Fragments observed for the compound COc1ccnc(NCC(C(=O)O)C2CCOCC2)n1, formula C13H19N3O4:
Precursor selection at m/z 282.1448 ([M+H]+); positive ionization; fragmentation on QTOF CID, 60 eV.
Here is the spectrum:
dominant: 109.0402 [C5H5N2O+]. intermediate: 69.0450 [C3H5N2+] 81.0446 [C4H5N2+] 82.0287 [C4H4NO+] 95.0497 [C6H7O+] 138.0667 [C6H8N3O+]. minor: 67.0546 [C5H7+] 77.0386 [C6H5+] 79.0289 [C4H3N2+] 83.0244 91.0548 [C7H7+] 94.0168 [C4H2N2O+] 106.0401 [C5H4N3+].
Ion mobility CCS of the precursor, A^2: 164.8
